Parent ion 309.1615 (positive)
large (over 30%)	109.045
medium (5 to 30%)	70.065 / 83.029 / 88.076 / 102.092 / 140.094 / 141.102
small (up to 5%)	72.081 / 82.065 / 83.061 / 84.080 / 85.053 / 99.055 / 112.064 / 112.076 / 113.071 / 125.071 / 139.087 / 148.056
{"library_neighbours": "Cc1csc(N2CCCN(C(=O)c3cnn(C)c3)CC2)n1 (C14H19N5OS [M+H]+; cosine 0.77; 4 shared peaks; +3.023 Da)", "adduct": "[M+H]+", "formula": "C16H21FN2O3", "fragments": "141.102 C7H13N2O+; 140.094 C7H12N2O+; 109.045 C7H6F+; 102.092 C5H12NO+; 88.076 C4H10NO+; 70.065 C4H8N+", "diagnostic_ions": "109.045 = fluorobenzyl", "name": "4-[2-(4-fluorophenyl)acetyl]-1-(2-methoxyethyl)-1,4-diazepan-2-one", "smiles": "COCCN1CCCN(C(=O)Cc2ccc(F)cc2)CC1=O", "instrument": "Bruker timsTOF Pro 2", "collision_energy": "60 eV", "ccs": "166.1"}
